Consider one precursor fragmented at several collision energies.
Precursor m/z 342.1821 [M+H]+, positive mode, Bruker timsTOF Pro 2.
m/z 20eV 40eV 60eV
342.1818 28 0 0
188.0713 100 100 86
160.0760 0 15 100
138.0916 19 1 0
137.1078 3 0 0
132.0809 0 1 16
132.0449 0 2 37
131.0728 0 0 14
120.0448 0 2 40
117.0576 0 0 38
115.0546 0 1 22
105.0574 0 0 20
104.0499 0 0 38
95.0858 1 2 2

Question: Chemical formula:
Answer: C19H23N3O3
Question: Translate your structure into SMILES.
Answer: CC1(C)CC(c2noc(-c3ccc(N4CCCC4=O)cc3)n2)CCO1
Question: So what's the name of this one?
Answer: 1-{4-[3-(2,2-dimethyloxan-4-yl)-1,2,4-oxadiazol-5-yl]phenyl}pyrrolidin-2-one
